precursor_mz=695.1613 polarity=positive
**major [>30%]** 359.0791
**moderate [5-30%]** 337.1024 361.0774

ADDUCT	[2M+Na]+
FORMULA	C16H17ClN2O4
INSTRUMENT	Bruker timsTOF Pro 2
COLLISION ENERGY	20 eV
CCS	256.2
